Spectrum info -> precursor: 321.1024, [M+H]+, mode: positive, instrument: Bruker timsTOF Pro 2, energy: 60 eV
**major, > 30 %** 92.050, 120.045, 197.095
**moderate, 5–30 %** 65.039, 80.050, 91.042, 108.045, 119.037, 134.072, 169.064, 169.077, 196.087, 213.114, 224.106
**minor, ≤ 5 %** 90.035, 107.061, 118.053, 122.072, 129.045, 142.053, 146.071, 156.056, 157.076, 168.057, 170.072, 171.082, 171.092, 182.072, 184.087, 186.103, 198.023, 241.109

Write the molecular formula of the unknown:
C14H16N4O3S
Identify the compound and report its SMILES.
CS(=O)(=O)Nc1cccc(C(=O)Nc2cc3n(n2)CCC3)c1
